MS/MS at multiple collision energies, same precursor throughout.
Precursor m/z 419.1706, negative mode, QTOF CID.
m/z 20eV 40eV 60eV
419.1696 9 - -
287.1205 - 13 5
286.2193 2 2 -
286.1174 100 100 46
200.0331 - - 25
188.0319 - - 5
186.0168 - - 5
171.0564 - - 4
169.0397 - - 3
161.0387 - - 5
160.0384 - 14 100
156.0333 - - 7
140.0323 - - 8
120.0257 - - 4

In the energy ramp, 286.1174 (C13H15F3N3O-) starts as the base peak and 160.0384 (C7H5F3N-) ends as it.
- Note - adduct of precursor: [M-H]-
- What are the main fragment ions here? 286.1174 C13H15F3N3O-, 200.0331 C9H5F3NO-, 160.0384 C7H5F3N-
- What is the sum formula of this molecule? C21H23F3N4O2
- Any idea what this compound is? N-benzyl-4-({[2-(trifluoromethyl)phenyl]carbamoyl}methyl)piperazine-1-carboxamide
- Putative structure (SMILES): O=C(CN1CCN(C(=O)NCc2ccccc2)CC1)Nc1ccccc1C(F)(F)F
